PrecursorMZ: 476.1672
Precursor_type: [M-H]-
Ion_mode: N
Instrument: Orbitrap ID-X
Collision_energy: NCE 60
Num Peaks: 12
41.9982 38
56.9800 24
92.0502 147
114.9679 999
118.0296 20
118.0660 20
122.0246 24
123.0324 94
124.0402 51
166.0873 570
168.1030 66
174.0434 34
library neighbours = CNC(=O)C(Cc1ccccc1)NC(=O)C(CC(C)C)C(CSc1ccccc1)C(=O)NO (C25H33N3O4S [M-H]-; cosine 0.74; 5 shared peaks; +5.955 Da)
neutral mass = 477.1756
candidate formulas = C23H31N3O4S2 (-2.4 ppm), C22H30ClF2NO6 (+3.2 ppm), C20H32ClF4NO3S (+3.6 ppm); 125 CHNOPSFCl formulas within 5 ppm
formula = C23H31N3O4S2
fragments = 166.0873 C9H12NO2-; 114.9679 C4H3S2-; 92.0502 C6H6N-
smiles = CNC(=O)C(Cc1ccccc1)NC(=O)C(CC(C)C)C(CSc1cccs1)C(=O)NO
name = batimastat
